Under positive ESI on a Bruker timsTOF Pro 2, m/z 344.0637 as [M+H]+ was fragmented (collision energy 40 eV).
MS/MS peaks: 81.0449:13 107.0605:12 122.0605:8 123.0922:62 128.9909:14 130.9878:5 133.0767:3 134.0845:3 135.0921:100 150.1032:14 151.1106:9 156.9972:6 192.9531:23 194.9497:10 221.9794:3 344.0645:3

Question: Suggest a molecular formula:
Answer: C14H15ClFN3O2S
Question: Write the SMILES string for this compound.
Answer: O=S(=O)(NCc1cnn2c1CCCC2)c1cc(F)ccc1Cl
Question: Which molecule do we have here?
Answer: 2-chloro-5-fluoro-N-({4H,5H,6H,7H-pyrazolo[1,5-a]pyridin-3-yl}methyl)benzene-1-sulfonamide
